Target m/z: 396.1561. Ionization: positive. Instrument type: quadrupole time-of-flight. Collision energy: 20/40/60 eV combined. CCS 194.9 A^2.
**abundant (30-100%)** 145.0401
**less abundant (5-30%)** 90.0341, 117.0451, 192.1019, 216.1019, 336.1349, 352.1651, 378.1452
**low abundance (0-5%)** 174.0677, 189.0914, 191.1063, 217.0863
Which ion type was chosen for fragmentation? [M+H]+. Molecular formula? C21H21N3O5. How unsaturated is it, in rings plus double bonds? 13. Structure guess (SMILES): COc1cc2c(cc1OC)C(CC(=O)O)N(C(=O)c1cccc3cn[nH]c13)CC2.
